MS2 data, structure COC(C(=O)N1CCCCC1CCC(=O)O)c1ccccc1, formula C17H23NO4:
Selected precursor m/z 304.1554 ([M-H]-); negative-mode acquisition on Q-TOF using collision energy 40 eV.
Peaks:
156.103 100 C8H14NO2-
138.092 23 C8H12NO-
110.097 17 C7H12N-
Collision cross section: 174.6
